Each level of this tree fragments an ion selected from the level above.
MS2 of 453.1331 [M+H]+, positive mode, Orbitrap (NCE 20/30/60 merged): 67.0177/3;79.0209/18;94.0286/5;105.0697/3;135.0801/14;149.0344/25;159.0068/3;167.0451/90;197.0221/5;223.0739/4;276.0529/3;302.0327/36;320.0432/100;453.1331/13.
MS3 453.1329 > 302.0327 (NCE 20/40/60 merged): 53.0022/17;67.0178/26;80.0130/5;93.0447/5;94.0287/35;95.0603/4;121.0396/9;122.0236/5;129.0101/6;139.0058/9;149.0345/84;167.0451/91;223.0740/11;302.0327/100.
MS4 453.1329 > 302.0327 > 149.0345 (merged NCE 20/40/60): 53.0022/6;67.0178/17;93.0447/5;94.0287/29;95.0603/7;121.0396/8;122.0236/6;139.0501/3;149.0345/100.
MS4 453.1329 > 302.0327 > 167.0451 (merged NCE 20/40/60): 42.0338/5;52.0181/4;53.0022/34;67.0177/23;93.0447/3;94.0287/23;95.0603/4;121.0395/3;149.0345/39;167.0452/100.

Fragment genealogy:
C23H22ClN4O4+ -(C9H13NO)-> C14H9ClN3O3+ -(C7H4ClNO)-> C7H5N2O2+
{"formula": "C23H21ClN4O4", "smiles": "c1(Cl)ccc(-n2c(=O)[nH]c3c(C(=O)NCCc4ccccc4OC)cn(C)c3c2=O)cc1"}
